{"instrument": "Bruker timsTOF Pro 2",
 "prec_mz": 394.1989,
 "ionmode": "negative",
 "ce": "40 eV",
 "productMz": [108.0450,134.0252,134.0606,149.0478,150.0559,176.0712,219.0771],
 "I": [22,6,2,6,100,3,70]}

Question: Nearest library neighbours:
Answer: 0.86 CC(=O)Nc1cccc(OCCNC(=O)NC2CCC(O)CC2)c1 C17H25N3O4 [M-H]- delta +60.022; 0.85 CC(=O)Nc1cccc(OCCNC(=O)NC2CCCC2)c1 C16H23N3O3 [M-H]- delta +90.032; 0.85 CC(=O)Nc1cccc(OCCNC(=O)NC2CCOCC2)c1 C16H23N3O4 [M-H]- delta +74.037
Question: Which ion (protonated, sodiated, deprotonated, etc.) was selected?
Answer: [M+HCOO]-
Question: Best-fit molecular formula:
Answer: C18H27N3O4
Question: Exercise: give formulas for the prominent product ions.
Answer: 219.0771 C11H11N2O3-, 150.0559 C8H8NO2-, 108.0450 C6H6NO-
Question: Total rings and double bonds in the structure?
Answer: 7
Question: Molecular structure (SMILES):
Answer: CCOC1CCN(C(=O)NCCOc2cccc(NC(C)=O)c2)CC1
